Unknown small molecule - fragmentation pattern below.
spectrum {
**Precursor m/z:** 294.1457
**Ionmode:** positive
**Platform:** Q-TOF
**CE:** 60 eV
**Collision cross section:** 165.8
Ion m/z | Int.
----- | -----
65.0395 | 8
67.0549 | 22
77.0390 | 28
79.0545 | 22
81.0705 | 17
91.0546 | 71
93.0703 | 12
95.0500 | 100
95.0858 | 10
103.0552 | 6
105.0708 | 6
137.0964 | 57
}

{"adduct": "[M+H]+", "neutral_mass": "293.1376", "precursor_ion": "C14H20N3O4+", "fragments": "137.0964 C9H13O+; 95.0500 C6H7O+; 93.0703 C7H9+; 91.0546 C7H7+; 81.0705 C6H9+; 79.0545 C6H7+; 77.0390 C6H5+; 67.0549 C5H7+", "formula": "C14H19N3O4", "rdbe": "7", "groups": "amide", "smiles": "Cc1nn(CC(=O)N2CC3(CCCO3)C2C2CC2)c(=O)o1"}
